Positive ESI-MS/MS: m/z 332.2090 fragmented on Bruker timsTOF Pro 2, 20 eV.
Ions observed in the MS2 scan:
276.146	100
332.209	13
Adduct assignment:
[M+H]+
Molecule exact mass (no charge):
331.2008
Identify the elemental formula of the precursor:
C17H26N5O2+
For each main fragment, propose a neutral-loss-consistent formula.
276.146 C13H18N5O2+
Any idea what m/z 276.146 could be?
C13H18N5O2+
What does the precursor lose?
C4H8 (butene) to 276.146
Elemental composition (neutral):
C17H25N5O2
Functional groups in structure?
ester, piperidine, pyrimidine
SMILES:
CCc1cc(N2CCCCC2C(=O)OC(C)(C)C)n2ncnc2n1
